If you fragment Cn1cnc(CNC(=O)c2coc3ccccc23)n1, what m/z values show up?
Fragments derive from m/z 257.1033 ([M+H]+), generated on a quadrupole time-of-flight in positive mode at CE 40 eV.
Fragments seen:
145.029[1.00]
117.034[0.05]
96.056[0.04]
89.039[0.17]
